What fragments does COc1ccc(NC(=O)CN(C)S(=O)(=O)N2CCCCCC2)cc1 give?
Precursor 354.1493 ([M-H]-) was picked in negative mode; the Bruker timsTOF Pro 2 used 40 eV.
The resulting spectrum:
strong (>30%): 134.0249 [C7H4NO2-]
medium (5-30%): 191.0857 [C7H15N2O2S-] 162.0593 [C6H12NO2S-] 106.0297 [C6H4NO-] 339.1260 [C15H21N3O4S-] 64.9704 [HO2S-] 63.9634 [O2S-]
weak (<5%): 92.9892 [CH3NO2S-]
